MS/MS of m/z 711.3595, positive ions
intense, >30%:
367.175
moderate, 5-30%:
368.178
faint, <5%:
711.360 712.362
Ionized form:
[2M+Na]+
From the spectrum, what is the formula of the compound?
C18H24N4O3
Instrument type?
Bruker timsTOF Pro 2
CE:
20 eV
CCS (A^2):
253.0
